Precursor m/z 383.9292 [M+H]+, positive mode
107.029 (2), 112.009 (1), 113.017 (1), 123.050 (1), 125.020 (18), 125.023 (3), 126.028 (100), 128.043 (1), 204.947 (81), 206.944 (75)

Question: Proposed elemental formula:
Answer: C10H8BrF2N3O2S2
Question: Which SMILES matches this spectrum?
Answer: NS(=O)(=O)c1cnc(NCc2cc(F)c(F)cc2Br)s1
Question: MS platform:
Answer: Bruker timsTOF Pro 2
Question: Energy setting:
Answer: 60 eV
Question: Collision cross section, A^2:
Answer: 173.7
